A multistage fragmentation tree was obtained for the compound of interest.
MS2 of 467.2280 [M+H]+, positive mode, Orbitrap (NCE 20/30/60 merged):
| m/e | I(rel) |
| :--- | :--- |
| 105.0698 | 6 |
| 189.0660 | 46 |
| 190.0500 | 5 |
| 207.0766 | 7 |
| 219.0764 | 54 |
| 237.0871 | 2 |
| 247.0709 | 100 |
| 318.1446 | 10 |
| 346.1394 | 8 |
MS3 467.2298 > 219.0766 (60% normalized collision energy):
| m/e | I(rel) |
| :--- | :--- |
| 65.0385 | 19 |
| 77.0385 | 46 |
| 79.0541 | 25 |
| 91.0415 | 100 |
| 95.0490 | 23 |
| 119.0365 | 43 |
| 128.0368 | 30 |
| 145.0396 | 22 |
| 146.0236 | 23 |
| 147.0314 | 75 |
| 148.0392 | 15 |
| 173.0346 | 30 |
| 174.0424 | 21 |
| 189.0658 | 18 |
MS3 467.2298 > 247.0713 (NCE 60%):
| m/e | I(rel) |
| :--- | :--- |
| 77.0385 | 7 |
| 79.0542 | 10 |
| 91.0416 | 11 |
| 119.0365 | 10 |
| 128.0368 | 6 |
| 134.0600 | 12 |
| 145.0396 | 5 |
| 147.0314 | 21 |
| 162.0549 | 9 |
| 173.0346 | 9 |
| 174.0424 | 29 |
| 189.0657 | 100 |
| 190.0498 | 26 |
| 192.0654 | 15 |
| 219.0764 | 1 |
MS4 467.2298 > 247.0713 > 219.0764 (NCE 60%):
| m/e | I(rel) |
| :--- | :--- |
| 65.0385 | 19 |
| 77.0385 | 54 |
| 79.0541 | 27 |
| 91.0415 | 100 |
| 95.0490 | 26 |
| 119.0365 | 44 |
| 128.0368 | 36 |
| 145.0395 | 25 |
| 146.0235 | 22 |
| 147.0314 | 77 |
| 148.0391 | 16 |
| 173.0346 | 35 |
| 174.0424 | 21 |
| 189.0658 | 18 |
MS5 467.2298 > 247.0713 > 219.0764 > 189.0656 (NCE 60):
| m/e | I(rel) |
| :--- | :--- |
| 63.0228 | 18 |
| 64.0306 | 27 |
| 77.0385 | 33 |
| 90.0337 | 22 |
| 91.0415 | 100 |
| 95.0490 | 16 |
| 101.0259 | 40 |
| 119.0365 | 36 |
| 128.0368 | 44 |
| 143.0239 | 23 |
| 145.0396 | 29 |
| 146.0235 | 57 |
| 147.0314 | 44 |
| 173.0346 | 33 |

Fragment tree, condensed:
C25H31N4O5+ -(C14H20N2O2)-> C11H11N2O3+
C25H31N4O5+ -(C13H20N2O)-> C12H11N2O4+ -(CO)-> C11H11N2O3+ -(CH2O)-> C10H9N2O2+
formula	C25H30N4O5
class	Organic acids and derivatives > Carboxylic acids and derivatives > Amino acids, peptides, and analogues
smiles	COc1cc2ncn(CC(=O)NC(C(=O)NCCc3ccccc3)C(C)C)c(=O)c2cc1OC
